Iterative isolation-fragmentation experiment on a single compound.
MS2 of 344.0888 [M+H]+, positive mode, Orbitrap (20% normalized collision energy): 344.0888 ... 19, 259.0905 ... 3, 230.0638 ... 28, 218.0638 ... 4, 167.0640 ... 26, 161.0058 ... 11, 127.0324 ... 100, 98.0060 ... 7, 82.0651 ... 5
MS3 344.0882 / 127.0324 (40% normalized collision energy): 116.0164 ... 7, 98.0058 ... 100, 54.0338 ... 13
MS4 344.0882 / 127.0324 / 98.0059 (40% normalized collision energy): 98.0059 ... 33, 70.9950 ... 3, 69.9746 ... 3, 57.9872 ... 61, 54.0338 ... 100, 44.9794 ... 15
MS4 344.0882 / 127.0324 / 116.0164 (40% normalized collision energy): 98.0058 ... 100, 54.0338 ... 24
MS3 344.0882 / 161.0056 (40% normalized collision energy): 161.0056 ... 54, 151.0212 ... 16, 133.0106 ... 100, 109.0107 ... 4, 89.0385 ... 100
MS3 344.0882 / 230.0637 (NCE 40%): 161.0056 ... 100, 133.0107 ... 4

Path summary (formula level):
C17H18N3OS2+, minus C12H11NOS gives C5H7N2S+, minus CH3N gives C4H4NS+
C17H18N3OS2+, minus C8H13N3S gives C9H5OS+
C17H18N3OS2+, minus C4H6N2S gives C13H12NOS+
Question: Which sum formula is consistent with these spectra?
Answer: C17H17N3OS2
Question: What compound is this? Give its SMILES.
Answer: O=C(NCC1CCN1Cc1nccs1)c1csc2ccccc12
